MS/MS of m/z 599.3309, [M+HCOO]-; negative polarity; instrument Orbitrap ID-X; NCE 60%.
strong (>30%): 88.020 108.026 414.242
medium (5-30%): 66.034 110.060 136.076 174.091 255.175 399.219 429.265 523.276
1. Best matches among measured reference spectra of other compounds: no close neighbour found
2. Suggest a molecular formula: C33H44F2N2O3
3. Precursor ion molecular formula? C34H45F2N2O5-
4. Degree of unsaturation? 12
5. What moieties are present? amide; ketone; nitrile
6. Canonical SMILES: CC1(C)CCC2(NC(=O)C(C)(F)F)CCC3(C)C(C(=O)C=C4C5(C)C=C(C#N)C(=O)C(C)(C)C5CCC43C)C2C1
7. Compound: Omaveloxolone
